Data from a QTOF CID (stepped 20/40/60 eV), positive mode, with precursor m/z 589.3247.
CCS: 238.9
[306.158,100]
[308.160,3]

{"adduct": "[2M+Na]+", "formula": "C17H21N3O", "fragments": "306.158 C17H21N3NaO+"}
